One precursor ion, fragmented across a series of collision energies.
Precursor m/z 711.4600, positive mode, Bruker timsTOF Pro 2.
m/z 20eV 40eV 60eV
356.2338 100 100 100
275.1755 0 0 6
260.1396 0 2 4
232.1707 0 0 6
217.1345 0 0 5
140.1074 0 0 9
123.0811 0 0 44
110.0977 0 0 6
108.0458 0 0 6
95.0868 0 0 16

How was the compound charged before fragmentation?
[2M+H]+
Label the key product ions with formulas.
356.2338 C21H30N3O2+, 123.0811 C8H11O+, 95.0868 C7H11+
Which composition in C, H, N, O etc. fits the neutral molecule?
C21H29N3O2
Proposed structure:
Cn1cccc1C(=O)NC12CCCC1N(C(=O)C13CCCCC1C3)CC2
Which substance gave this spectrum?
N-(1-{bicyclo[4.1.0]heptane-1-carbonyl}-octahydrocyclopenta[b]pyrrol-3a-yl)-1-methyl-1H-pyrrole-2-carboxamide
